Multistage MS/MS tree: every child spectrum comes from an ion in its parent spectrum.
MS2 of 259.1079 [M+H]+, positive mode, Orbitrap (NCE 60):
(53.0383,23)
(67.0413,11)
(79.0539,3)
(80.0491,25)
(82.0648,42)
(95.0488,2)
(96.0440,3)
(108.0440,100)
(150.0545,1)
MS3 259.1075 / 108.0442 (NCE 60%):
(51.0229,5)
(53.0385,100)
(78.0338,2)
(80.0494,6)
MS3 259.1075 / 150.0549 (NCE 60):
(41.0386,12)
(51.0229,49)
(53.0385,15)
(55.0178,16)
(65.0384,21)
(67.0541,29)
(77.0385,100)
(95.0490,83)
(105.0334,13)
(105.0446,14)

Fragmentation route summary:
C14H15N2O3+, minus C8H9NO2 gives C6H6NO+
C14H15N2O3+, minus C6H7NO gives C8H8NO2+
Deduce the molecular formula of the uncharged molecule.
C14H14N2O3
What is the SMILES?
Cc1cc(NC(=O)c2cccn2C)ccc1C(=O)O
